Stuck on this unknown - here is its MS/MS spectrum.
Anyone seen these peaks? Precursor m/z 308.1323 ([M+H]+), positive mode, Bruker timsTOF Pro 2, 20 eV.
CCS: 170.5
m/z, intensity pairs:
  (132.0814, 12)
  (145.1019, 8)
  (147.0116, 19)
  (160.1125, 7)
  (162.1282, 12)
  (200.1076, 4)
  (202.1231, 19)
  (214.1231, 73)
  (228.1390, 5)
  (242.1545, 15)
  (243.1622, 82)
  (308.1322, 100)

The [M+H]+ assignment implies a neutral mass of 308.1323 - 1.0073 = 307.1250 Da.
My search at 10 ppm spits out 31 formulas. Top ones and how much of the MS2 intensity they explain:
C11H16F3N5O2 -1.9 ppm, 59%
C16H21NO3S +2.6 ppm, 97%
C11H19F2N5OS -9.2 ppm, 97%
C16H18FNO4 +9.9 ppm, 59%
Equal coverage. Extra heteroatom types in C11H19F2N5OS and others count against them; C16H21NO3S stands (+2.6 ppm, RDBE 7).
Product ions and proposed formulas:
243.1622 C16H21NO+, loss of HO2S
242.1545 C16H20NO+, loss of H2O2S
214.1231 C14H16NO+, loss of C2H6O2S
202.1231 C13H16NO+, loss of C3H6O2S
162.1282 C11H16N+, loss of C5H6O3S
147.0116 C5H7O3S+, loss of C11H15N
132.0814 C9H10N+, loss of C7H12O3S
Substructure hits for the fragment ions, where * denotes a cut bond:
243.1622 *CC(C*)CC(=O)N1Cc2ccccc2CC1CC
242.1545 *CC(C*)CC(=O)N1Cc2ccccc2CC1CC
214.1231 *C(*)CC(=O)N1Cc2ccccc2CC1CC
202.1231 *CC(=O)N1Cc2ccccc2CC1CC
Assigned: 3-[2-(3-ethyl-1,2,3,4-tetrahydroisoquinolin-2-yl)-2-oxoethyl]-1lambda6-thietane-1,1-dione / C16H21NO3S / CCC1Cc2ccccc2CN1C(=O)CC1CS(=O)(=O)C1
Stereochemistry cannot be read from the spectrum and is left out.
